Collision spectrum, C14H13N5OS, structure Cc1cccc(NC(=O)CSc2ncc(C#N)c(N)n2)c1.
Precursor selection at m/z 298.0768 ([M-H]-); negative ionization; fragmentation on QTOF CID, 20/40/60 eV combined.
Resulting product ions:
Small, ≤ 5 %:
298.077 [C14H12N5OS-]; 132.045 [C8H6NO-]; 117.021 [C5HN4-]; 90.010 [C4N3-]; 65.015
Medium, 5–30 %:
165.024 [C6H5N4S-]; 151.009 [C5H3N4S-]; 131.062
Large, > 30 %:
224.094; 92.026 [C4H2N3-]
CCS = 167.5
